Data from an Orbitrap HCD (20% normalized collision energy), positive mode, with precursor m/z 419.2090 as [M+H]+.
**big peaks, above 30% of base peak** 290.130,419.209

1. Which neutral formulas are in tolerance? C21H27FN4O4 (+0.2 ppm), C16H27F5N4O3 (+3.3 ppm), C20H32ClFN2O4 (-4.2 ppm), C16H30N6O5S (+4.5 ppm), C13H26N10O6 (-4.7 ppm); 62 CHNOPSFCl formulas within 5 ppm
2. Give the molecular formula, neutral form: C21H27FN4O4
3. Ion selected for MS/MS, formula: C21H28FN4O4+
4. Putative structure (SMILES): c1cc(CN2C(=O)NC3(CCN(CC(=O)NCC4CCCO4)CC3)C2=O)ccc1F
